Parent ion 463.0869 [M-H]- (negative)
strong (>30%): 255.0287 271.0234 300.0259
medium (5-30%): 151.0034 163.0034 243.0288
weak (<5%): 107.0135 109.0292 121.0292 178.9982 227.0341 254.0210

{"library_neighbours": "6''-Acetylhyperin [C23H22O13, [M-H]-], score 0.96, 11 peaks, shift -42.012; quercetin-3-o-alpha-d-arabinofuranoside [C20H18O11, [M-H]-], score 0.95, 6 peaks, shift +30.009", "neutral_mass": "464.0955", "formula": "C21H20O12", "fragments": "300.0259 C15H8O7-; 271.0234 C14H7O6-; 255.0287 C14H7O5-; 254.0210 C14H6O5-; 163.0034 C8H3O4-; 151.0034 C7H3O4-; 109.0292 C6H5O2-; 107.0135 C6H3O2-", "groups": "phenol; alcohol; glycoside; benzene ring", "smiles": "O=c1c(OC2OC(CO)C(O)C(O)C2O)c(-c2ccc(O)c(O)c2)oc2cc(O)cc(O)c12", "reported_from": "Hypericum perforatum, Malus pumila, Malus domestica and others", "instrument": "Orbitrap ID-X", "collision_energy": "NCE 60%"}
